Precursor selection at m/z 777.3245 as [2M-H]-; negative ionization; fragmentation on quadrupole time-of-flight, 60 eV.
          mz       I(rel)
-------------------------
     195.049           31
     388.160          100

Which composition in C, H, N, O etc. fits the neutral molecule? C19H21F2N5O2. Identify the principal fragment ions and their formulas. 195.049 C8H5F2N4-. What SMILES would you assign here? O=C(Nc1nc(-c2c(F)cccc2F)n[nH]1)C1CC(=O)N(C2CCCCC2)C1.
